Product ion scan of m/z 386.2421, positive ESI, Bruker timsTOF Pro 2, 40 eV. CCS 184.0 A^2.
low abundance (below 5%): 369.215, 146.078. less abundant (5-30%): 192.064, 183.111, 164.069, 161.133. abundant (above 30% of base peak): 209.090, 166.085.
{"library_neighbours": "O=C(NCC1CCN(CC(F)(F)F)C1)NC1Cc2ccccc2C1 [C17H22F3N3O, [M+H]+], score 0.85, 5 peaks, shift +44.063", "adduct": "[M+H]+", "neutral_mass": "385.2341", "formula": "C20H30F3N3O", "smiles": "NCC1CN(C(=O)NCCc2cccc(C(C)(C)C)c2)CCC1C(F)(F)F"}
